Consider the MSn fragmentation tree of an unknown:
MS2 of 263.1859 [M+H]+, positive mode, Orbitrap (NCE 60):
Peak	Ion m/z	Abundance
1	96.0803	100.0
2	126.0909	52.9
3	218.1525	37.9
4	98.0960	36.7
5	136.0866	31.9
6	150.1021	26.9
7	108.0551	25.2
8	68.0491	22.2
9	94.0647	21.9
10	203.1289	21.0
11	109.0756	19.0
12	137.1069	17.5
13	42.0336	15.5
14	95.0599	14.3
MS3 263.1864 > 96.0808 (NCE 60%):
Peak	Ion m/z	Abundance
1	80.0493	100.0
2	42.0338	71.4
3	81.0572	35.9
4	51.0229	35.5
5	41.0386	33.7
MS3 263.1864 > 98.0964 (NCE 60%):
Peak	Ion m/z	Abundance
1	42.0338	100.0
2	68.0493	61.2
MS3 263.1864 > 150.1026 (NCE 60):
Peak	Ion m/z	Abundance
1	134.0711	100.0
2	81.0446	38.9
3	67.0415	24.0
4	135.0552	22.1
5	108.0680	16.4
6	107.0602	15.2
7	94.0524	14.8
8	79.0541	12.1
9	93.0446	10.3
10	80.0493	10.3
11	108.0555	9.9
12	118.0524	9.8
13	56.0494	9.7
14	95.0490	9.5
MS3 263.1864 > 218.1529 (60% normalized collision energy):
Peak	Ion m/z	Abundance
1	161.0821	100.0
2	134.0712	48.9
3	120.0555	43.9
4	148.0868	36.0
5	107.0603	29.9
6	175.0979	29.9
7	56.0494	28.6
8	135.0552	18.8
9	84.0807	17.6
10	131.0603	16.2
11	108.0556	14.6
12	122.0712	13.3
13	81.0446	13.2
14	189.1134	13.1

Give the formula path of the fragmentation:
C14H23N4O+ -(C8H13N3O)-> C6H10N+
C14H23N4O+ -(C8H11N3O)-> C6H12N+
C14H23N4O+ -(C6H11NO)-> C8H12N3+
Molecular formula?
C14H22N4O
Can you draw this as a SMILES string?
CC1CN(C2COC2)CC(C)N1c1ccc(N)nc1
